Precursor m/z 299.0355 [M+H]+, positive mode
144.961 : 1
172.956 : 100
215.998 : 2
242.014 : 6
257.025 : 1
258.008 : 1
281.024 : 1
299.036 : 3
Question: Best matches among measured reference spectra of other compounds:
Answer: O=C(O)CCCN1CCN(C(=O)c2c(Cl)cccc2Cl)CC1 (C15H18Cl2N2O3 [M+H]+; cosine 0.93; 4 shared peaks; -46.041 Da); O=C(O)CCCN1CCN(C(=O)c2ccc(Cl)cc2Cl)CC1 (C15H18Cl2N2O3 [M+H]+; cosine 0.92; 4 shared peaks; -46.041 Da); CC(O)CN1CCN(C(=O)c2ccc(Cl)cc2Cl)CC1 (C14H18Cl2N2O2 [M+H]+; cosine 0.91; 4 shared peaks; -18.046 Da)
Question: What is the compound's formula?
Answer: C13H12Cl2N2O2
Question: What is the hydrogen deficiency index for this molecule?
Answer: 8
Question: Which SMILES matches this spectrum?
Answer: Cc1noc(C)c1N(C)C(=O)c1cc(Cl)ccc1Cl
Question: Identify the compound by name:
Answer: 2,5-dichloro-N-(3,5-dimethyl-1,2-oxazol-4-yl)-N-methylbenzamide
Question: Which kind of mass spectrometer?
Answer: Bruker timsTOF Pro 2
Question: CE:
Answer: 20 eV
